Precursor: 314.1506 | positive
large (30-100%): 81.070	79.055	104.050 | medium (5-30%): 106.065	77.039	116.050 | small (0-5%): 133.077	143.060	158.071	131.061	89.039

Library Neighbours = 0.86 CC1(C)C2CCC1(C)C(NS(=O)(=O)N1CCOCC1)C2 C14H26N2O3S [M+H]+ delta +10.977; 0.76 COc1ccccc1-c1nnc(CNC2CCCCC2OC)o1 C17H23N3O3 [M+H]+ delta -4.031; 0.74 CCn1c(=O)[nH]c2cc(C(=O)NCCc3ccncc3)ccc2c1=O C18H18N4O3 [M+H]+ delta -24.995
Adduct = [M+H]+
Neutral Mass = 313.1426
Formula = C17H19N3O3
Fragments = 158.071 C9H8N3+; 143.060 C9H7N2+; 106.065 C7H8N+; 104.050 C7H6N+; 81.070 C6H9+; 79.055 C6H7+; 77.039 C6H5+
Diagnostic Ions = 77.039 = phenyl
Groups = carboxylic acid; amide; benzene ring; pyrazole
Smiles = O=C(O)C1CCCC(C(=O)Nc2cnn(-c3ccccc3)c2)C1
Name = 3-[(1-phenyl-1H-pyrazol-4-yl)carbamoyl]cyclohexane-1-carboxylic acid
Instrument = Bruker timsTOF Pro 2
Collision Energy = 60 eV
Ccs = 179.4
